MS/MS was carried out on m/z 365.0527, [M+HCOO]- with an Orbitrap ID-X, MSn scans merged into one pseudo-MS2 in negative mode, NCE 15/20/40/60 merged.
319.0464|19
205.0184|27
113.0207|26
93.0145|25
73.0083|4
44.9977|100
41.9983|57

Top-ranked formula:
C14H10F2N4OS
Can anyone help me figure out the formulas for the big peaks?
319.0464 C14H9F2N4OS-, 205.0184 C8H5N4OS-, 113.0207 C6H3F2-, 93.0145 C6H2F-, 73.0083 C6H-, 41.9983 CNO-
Is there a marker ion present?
41.9983 = cyanate
Translate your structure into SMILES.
O=C(NCc1cn(-c2ccsc2)nn1)c1c(F)cccc1F
